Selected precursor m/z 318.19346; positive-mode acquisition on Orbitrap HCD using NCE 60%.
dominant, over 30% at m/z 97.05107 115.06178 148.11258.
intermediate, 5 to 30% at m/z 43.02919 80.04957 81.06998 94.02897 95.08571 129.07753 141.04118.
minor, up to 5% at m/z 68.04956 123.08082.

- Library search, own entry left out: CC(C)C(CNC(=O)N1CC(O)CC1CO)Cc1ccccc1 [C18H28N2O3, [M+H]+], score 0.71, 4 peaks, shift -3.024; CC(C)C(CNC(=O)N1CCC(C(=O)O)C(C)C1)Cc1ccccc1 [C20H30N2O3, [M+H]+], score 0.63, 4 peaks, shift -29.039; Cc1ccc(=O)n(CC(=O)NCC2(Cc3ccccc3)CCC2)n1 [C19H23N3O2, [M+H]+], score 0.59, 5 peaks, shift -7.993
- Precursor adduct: [M+H]+
- Composition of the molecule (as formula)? C16H23N5O2
- MS2 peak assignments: 148.11258 C10H14N+, 141.04118 C4H5N4O2+, 129.07753 C4H9N4O+, 115.06178 C3H7N4O+, 97.05107 C3H5N4+, 95.08571 C7H11+, 81.06998 C6H9+, 80.04957 C5H6N+
- Annotated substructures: amide, methoxy
- Candidate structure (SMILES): COCc1nc(NC(=O)CC2(n3cccc3)CCCCC2)n[nH]1
